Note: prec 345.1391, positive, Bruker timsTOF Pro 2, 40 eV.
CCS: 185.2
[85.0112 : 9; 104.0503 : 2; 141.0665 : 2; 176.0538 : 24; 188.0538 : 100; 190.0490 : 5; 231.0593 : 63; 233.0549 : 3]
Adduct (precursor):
[M+H]+
Chemical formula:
C17H20N4O2S
Key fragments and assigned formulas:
231.0593 C12H11N2OS+, 188.0538 C11H10NS+, 176.0538 C10H10NS+
Precursor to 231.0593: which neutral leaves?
C5H10N2O
What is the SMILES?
Cc1nc(-c2ccccc2)sc1CNC(=O)NCC(=O)NC1CC1
